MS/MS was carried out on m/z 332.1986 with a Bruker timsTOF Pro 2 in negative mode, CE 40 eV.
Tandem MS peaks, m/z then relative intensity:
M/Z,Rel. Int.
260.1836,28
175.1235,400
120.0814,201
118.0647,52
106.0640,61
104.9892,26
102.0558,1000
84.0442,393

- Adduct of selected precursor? [M-H]-
- Identify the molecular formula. C18H27N3O3
- Give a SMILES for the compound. Cc1cccc(N2CCN(CCC(=O)N(C)CCC(=O)O)CC2)c1
